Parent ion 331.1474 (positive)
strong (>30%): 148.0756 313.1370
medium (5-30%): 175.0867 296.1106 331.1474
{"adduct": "[M+H]+", "neutral_mass": "330.1402", "formula": "C18H22N2O2S", "precursor_ion": "C18H23N2O2S+", "fragments": "313.1370 C18H21N2OS+; 175.0867 C10H11N2O+; 148.0756 C9H10NO+", "groups": "amide; alcohol; aniline nitrogen; benzene ring; thiophene", "name": "3-(dimethylamino)-N-[(4-hydroxy-4,5,6,7-tetrahydro-1-benzothiophen-4-yl)methyl]benzamide", "smiles": "CN(C)c1cccc(C(=O)NCC2(O)CCCc3sccc32)c1", "instrument": "Orbitrap ID-X", "collision_energy": "NCE 20"}
